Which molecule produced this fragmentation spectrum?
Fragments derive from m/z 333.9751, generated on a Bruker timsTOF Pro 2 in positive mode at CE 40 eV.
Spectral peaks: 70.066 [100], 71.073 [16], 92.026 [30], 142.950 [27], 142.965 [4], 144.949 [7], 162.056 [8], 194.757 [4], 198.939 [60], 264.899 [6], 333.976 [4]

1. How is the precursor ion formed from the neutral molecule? [M+H]+
2. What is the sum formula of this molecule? C11H12BrNO4S
3. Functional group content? carboxylic acid; sulfonamide; benzene ring; pyrrolidine; aryl bromide
4. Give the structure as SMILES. O=C(O)c1ccc(S(=O)(=O)N2CCCC2)c(Br)c1
